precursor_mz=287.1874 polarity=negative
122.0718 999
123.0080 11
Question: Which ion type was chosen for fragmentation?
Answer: [M-H]-
Question: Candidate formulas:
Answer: C16H24N4O (-1.2 ppm), C9H21FN10 (+4.2 ppm), C13H25FN4O2 (-5.1 ppm), C16H29FOS (+8.2 ppm); 9 CHNOPSFCl formulas within 10 ppm
Question: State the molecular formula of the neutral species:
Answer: C16H24N4O
Question: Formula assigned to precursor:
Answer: C16H23N4O-
Question: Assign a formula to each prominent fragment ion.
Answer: 122.0718 C6H8N3-
Question: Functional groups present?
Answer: amide, secondary amine, piperidine, pyrazole
Question: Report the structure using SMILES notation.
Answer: CCn1nc(NC(=O)C2CC23CCNCC3)cc1C1CC1
Question: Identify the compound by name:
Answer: N-(5-cyclopropyl-1-ethyl-1H-pyrazol-3-yl)-6-azaspiro[2.5]octane-1-carboxamide
Question: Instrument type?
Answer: Bruker timsTOF Pro 2
Question: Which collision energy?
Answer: 60 eV
Question: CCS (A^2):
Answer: 201.9
